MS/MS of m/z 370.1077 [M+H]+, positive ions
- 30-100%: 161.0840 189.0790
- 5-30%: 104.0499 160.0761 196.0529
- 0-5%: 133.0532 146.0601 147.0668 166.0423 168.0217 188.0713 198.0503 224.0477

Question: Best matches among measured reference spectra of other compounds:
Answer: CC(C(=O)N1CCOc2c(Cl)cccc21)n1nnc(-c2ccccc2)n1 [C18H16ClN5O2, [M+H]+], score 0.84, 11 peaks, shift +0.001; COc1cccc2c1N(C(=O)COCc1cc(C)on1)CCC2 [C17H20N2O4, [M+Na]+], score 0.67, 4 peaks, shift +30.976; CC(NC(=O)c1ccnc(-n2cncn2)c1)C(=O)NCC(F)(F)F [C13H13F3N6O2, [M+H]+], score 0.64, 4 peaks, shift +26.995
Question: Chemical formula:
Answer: C18H16ClN5O2
Question: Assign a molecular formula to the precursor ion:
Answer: C18H17ClN5O2+
Question: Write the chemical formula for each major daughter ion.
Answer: 224.0477 C11H11ClNO2+, 196.0529 C10H11ClNO+, 166.0423 C9H9ClN+, 160.0761 C10H10NO+, 147.0668 C7H7N4+, 104.0499 C7H6N+
Question: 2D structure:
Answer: CC(C(=O)N1CCOc2ccc(Cl)cc21)n1nnc(-c2ccccc2)n1
Question: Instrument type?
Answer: Bruker timsTOF Pro 2
Question: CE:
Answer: 40 eV
Question: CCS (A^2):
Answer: 188.1
